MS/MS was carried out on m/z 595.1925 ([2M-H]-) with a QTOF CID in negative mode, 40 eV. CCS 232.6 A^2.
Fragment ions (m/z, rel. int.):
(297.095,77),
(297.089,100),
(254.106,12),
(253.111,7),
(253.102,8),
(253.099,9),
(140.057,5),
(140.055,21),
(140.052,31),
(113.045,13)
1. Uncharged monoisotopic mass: 298.0987
2. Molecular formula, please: C13H18N2O4S
3. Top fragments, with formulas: 253.102 C12H17N2O2S-; 140.055 C7H10NS-
4. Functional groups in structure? carboxylic acid; amide; morpholine; thiazole
5. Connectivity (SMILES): CC(C)(C)c1ncsc1C(=O)N1CCOC(C(=O)O)C1
